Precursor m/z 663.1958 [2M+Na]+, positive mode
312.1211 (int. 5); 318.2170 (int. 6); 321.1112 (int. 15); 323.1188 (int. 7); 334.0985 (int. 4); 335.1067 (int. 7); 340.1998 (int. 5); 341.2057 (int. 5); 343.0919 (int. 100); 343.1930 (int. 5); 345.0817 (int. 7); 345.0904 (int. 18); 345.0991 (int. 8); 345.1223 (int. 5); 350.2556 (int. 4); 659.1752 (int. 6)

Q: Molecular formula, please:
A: C15H17ClN4O2
Q: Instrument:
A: Bruker timsTOF Pro 2
Q: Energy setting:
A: 20 eV
Q: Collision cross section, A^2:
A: 244.0
